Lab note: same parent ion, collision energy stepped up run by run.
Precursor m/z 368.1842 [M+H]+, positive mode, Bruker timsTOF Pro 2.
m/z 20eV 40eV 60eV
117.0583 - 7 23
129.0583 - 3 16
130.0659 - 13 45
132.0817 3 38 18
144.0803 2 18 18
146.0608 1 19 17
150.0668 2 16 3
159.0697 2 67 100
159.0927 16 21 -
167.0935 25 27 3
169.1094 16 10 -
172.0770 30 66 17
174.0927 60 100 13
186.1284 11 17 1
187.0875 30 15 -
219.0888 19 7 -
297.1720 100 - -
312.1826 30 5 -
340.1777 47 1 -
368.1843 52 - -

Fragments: 169.1094 C7H13N4O+; 167.0935 C7H11N4O+; 150.0668 C7H8N3O+
Formula: C18H21N7O2
Smiles: CCc1ccccc1-n1cc(C(=O)N2CCCC(c3nc(=O)[nH][nH]3)C2)nn1
